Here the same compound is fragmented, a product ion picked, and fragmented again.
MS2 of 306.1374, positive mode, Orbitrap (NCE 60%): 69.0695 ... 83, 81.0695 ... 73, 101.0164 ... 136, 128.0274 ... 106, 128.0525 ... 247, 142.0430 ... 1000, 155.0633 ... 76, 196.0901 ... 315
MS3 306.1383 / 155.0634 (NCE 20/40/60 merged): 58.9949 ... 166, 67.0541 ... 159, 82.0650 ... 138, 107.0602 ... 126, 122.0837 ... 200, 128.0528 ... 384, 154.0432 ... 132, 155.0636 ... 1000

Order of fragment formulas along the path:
C14H20N5OS+, minus C7H9N3O gives C7H11N2S+
- Which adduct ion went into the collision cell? [M+H]+
- Anyone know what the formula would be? C14H19N5OS
- SMILES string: C(Oc1ncc(C)cn1)C1CCCN(c2nc(C)ns2)C1
